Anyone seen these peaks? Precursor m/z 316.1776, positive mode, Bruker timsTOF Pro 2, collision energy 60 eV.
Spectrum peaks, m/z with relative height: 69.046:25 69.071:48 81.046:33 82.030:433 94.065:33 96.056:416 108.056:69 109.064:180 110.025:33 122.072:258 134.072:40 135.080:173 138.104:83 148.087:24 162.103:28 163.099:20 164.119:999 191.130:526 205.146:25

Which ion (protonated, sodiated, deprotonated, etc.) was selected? [M+H]+. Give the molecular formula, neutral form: C16H21N5O2. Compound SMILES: Cc1cc(C(=O)N2CCn3c(C4CCCC4)nnc3C2C)on1.
